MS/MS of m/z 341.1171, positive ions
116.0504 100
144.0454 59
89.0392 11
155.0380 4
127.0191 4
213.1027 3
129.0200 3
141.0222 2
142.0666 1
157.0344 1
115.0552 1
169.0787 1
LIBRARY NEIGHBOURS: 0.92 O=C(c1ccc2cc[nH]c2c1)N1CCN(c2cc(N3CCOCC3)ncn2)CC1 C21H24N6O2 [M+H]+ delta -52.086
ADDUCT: [M+H]+
CANDIDATE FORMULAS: C18H17ClN4O (+2.2 ppm), C13H17FN6O2S (-5.7 ppm), C13H23ClFN2O3P (-6.1 ppm), C16H21O6P (+6.6 ppm); 83 CHNOPSFCl formulas within 10 ppm
FORMULA: C18H17ClN4O
FRAGMENTS: 155.0380 C7H8ClN2+; 144.0454 C9H6NO+; 116.0504 C8H6N+
GROUPS: amide; benzene ring; pyridine; indole; piperazine; aryl chloride
SMILES: C1CN(C(=O)c2ccc3cc[nH]c3c2)CCN1c1ccncc1Cl
INSTRUMENT: Bruker timsTOF Pro 2
COLLISION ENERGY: 60 eV
CCS: 184.6
